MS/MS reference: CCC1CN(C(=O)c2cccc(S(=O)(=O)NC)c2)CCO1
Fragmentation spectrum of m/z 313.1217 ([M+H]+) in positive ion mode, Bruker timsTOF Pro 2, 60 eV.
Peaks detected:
67.0554 7 (C5H7+) | 73.0079 5 (C6H+) | 74.0156 19 (C6H2+) | 75.0233 89 (C6H3+) | 77.0390 41 (C6H5+) | 92.0264 4 (C6H4O+) | 92.0500 17 (C6H6N+) | 93.0334 8 (C6H5O+) | 93.0589 8 (C6H7N+) | 94.0658 47 (C6H8N+) | 104.0260 6 (C7H4O+) | 105.0340 34 (C7H5O+) | 107.0134 14 (C6H3O2+) | 109.0267 4 | 120.0450 11 (C7H6NO+) | 121.0282 3 | 122.0607 100 (C7H8NO+) | 138.9866 5 (C6H3O2S+) | 170.0281 14 (C7H8NO2S+) | 198.0239 20 (C8H8NO3S+)
